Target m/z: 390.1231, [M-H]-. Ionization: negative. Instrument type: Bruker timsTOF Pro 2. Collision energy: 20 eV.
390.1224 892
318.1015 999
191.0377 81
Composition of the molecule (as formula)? C19H22ClN3O4. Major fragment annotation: 318.1015 C16H17ClN3O2-; 191.0377 C10H8ClN2-. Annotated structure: Cc1nn(-c2ccc(Cl)cc2)cc1C(=O)N(CCC(=O)O)C1CCOCC1. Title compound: 3-{1-[1-(4-chlorophenyl)-3-methyl-1H-pyrazol-4-yl]-N-(oxan-4-yl)formamido}propanoic acid.
